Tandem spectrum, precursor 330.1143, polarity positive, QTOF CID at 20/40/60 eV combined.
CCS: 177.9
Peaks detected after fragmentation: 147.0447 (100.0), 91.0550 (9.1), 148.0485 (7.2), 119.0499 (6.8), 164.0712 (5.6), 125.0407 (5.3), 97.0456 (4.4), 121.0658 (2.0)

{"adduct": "[M+H]+", "formula": "C18H16FNO4", "smiles": "O=C(O)CC(NC(=O)c1ccc2c(c1)CCO2)c1ccc(F)cc1"}
